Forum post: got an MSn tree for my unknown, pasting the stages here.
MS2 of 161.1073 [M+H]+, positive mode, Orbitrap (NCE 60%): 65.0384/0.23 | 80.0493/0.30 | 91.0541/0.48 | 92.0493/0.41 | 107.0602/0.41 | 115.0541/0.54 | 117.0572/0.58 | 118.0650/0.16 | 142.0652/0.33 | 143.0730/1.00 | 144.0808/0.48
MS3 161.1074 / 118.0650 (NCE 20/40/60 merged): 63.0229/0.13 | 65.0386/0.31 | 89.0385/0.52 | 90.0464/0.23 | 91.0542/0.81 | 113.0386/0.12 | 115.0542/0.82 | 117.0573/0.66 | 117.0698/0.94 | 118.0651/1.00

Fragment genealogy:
C10H13N2+, minus C2H5N gives C8H8N+
- What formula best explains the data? C10H12N2
- npclassifier: Alkaloids > Nicotinic acid alkaloids
- Canonical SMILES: C1=CCC(c2cccnc2)NC1
- Can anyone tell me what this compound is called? Anatabine
- Which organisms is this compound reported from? Nicotiana tabacum, Nicotiana alata and 60 more
